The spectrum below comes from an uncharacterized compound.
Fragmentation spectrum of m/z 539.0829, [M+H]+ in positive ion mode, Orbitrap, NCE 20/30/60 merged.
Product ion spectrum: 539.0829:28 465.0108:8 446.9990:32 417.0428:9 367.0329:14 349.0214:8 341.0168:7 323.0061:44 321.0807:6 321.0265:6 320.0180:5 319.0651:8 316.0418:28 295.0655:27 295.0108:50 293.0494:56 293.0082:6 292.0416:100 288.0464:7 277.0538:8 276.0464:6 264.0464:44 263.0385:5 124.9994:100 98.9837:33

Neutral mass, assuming [M+H]+: 539.0829 - 1.0073 = 538.0756 Da.
Candidates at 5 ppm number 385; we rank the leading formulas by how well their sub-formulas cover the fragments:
C22H21Cl2FN6O3S -0.1 ppm, 100%
C21H21ClFN6O4PS +0.2 ppm, 100%
C21H23N4O7PS2 +1.9 ppm, 100%
C16H27O16PS -0.2 ppm, 96%
Coverage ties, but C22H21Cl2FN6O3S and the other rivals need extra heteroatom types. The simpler C21H23N4O7PS2 is right (+1.9 ppm; RDBE 13).
Sub-formulas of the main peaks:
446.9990 C17H12N4O5PS2+, loss of C4H12O2
295.0108 C14H7N4S2+, loss of C7H17O7P
293.0494 C15H9N4OS+, loss of C6H15O6PS
124.9994 C2H6O4P+, loss of C19H18N4O3S2
98.9837 H4O4P+, loss of C21H20N4O3S2
The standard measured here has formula C21H23N4O7PS2 and structure CC(C)(C)S(=O)(=O)c1cc2c(Nc3ccc4scnc4c3)ncnc2cc1OCCOP(=O)(O)O.
Class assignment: Organoheterocyclic compounds > Diazanaphthalenes > Benzodiazines
